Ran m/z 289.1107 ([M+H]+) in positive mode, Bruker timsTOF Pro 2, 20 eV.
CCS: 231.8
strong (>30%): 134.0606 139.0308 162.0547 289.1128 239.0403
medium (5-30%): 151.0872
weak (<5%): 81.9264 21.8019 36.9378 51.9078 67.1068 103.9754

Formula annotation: C16H17ClN2O. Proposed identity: 3-({[1-(4-chlorophenyl)ethyl]amino}methyl)benzamide. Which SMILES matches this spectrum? CC(NCc1cccc(C(N)=O)c1)c1ccc(Cl)cc1.
